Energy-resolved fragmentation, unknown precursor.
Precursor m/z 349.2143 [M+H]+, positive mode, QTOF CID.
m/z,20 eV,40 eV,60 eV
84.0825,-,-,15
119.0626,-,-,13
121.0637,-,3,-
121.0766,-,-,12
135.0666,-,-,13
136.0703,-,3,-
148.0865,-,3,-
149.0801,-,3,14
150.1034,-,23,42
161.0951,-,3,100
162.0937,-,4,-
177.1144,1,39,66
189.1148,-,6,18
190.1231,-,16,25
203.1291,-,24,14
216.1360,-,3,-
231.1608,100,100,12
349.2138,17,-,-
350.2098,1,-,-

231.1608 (C13H19N4+) is most intense at low collision energy but is overtaken by 161.0951 (C9H11N3+) at high collision energy.
Q: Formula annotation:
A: C20H24N6
Q: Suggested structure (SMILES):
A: c1ccc2c(c1)ncn2CC1CCCN1c1cc(NCC2CC2)ncn1
Q: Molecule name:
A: 6-{2-[(1H-1,3-benzodiazol-1-yl)methyl]pyrrolidin-1-yl}-N-(cyclopropylmethyl)pyrimidin-4-amine
